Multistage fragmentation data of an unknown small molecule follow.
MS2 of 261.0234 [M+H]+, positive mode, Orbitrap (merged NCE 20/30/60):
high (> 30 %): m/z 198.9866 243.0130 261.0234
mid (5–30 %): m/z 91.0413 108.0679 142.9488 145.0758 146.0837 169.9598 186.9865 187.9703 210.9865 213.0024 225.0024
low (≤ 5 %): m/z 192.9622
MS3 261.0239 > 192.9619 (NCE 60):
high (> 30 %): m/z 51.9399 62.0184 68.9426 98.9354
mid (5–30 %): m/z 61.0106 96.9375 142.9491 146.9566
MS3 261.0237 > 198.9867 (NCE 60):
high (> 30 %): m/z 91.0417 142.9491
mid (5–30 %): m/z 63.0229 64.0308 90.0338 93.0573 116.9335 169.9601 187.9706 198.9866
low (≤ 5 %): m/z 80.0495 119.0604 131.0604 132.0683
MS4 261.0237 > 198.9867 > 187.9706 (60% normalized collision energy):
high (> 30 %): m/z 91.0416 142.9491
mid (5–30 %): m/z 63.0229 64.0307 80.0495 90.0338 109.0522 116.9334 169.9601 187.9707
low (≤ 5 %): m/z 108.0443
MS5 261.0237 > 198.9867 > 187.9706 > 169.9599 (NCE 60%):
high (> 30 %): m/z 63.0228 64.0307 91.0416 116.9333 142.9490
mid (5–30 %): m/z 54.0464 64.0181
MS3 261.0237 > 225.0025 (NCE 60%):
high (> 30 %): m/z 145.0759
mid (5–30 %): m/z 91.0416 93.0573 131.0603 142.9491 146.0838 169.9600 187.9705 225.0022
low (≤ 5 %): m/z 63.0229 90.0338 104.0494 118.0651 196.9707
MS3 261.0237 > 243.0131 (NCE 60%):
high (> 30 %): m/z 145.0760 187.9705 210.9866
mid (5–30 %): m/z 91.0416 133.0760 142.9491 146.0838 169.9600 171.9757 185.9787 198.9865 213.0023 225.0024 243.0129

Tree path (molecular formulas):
C9H14BrN2O2+ -(C2H6O2)-> C7H8BrN2+
C9H14BrN2O2+ -(H4O2)-> C9H10BrN2+
C9H14BrN2O2+ -(H2O)-> C9H12BrN2O+
{"formula": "C9H13BrN2O2", "smiles": "c1(Br)ccc(NC(CO)CO)nc1C"}
